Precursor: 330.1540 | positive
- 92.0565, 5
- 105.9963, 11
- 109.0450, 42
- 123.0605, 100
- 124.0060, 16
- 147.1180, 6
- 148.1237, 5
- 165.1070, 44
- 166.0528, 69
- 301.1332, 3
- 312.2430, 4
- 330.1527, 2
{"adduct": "[M+H]+", "candidate_formulas": "C9H24N5O6P (+0.9 ppm), C13H25F2NO4S (-1.6 ppm), C16H24FNO3S (+1.9 ppm), C12H23F3N3O2P (-3.9 ppm), C9H25ClN7O2P (-8.7 ppm); 41 CHNOPSFCl formulas within 10 ppm", "formula": "C16H24FNO3S", "fragments": "166.0528 C5H12NO3S+; 165.1070 C11H14F+; 124.0060 C2H6NO3S+; 109.0450 C7H6F+; 105.9963 C2H4NO2S+", "rdbe": "5", "smiles": "CC(C)S(=O)(=O)CC(=O)NC(c1cccc(F)c1)C(C)(C)C", "instrument": "Bruker timsTOF Pro 2", "collision_energy": "20 eV", "ccs": "181.2"}
